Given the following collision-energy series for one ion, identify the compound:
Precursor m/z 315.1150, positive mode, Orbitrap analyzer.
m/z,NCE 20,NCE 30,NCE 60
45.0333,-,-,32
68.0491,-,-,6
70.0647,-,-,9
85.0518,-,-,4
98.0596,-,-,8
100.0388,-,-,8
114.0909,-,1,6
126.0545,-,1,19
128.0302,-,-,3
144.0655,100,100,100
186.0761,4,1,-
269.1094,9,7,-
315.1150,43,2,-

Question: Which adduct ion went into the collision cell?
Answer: [M+H]+
Question: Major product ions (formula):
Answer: 144.0655 C6H10NO3+; 126.0545 C6H8NO2+; 45.0333 C2H5O+
Question: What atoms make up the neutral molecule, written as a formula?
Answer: C14H16F2N2O4
Question: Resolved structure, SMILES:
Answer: O=C(CC(C(=O)O)N1CCOCC1)Nc1ccc(F)cc1F
